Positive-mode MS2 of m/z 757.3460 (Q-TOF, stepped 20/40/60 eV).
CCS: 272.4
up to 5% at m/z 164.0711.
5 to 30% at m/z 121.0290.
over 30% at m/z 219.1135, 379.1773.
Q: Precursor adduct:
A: [2M+H]+
Q: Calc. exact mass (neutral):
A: 378.1692
Q: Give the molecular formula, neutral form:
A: C21H22N4O3
Q: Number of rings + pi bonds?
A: 13
Q: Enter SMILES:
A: Cc1ccccc1-c1nnc(CN2CCN(C(=O)c3cccc(O)c3)CC2)o1
